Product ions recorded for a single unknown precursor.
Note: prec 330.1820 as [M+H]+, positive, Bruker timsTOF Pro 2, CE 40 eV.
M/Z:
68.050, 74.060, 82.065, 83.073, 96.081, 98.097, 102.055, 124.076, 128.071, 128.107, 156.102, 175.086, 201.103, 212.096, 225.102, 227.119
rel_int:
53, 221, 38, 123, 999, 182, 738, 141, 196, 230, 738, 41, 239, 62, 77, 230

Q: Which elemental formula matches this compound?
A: C18H23N3O3
Q: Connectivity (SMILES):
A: c1(NC2CCN(CC(=O)OC)CC2)cc(-c2ncco2)ccc1C
